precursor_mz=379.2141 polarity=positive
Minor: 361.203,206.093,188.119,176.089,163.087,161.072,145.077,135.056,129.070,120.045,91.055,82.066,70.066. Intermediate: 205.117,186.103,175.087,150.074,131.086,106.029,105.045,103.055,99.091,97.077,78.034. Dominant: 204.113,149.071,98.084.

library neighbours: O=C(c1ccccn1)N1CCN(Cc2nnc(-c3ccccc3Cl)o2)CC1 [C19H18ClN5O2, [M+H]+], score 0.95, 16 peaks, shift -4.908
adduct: [M+H]+
formula: C22H26N4O2
groups: amide, tertiary amine, benzene ring, pyridine, piperazine
name: N-[(1-phenylcyclopropyl)methyl]-2-[4-(pyridine-2-carbonyl)piperazin-1-yl]acetamide
smiles: O=C(CN1CCN(C(=O)c2ccccn2)CC1)NCC1(c2ccccc2)CC1
instrument: Bruker timsTOF Pro 2
collision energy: 40 eV
ccs: 194.8
